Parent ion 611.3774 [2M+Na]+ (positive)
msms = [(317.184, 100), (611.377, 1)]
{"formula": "C16H26N2O3", "instrument": "Bruker timsTOF Pro 2", "collision_energy": "20/40/60 eV combined", "ccs": "246.5"}
